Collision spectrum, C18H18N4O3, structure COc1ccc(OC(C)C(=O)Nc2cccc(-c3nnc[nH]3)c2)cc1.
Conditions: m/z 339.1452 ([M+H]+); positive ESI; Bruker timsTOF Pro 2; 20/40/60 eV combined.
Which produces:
(133.0642; 0.19)|(151.0756; 0.29)|(160.0747; 0.32)|(161.0825; 0.38)|(187.0985; 0.24)|(200.0698; 0.14)|(215.0930; 1.00)|(339.1452; 0.42)
CCS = 184.1
